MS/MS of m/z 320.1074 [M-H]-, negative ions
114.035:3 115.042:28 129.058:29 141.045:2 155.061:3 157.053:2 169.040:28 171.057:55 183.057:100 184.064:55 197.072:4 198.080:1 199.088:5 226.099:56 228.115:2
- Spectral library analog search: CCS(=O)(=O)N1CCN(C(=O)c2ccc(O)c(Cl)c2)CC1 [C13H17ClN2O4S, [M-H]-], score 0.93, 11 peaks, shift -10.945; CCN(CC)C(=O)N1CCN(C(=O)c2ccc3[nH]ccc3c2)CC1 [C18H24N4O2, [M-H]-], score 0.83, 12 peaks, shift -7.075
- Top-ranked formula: C15H19N3O3S
- Peak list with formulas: 226.099 C13H12N3O-; 199.088 C12H11N2O-; 197.072 C12H9N2O-; 184.064 C11H8N2O-; 183.057 C11H7N2O-; 171.057 C10H7N2O-; 169.040 C10H5N2O-
- SMILES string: CCS(=O)(=O)N1CCN(C(=O)c2ccc3[nH]ccc3c2)CC1
- Instrument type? Bruker timsTOF Pro 2
- Collision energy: 60 eV
- CCS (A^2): 179.2
